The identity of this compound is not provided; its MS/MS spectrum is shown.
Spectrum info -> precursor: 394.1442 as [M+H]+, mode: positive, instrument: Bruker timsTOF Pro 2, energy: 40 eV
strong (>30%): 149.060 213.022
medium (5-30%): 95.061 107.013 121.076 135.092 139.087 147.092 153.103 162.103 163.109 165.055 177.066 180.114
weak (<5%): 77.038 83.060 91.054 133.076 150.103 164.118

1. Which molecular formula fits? C18H23N3O5S
2. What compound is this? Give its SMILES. Cn1cc(C2CN(S(=O)(=O)c3ccc4c(c3)OCCCO4)CC2CO)cn1
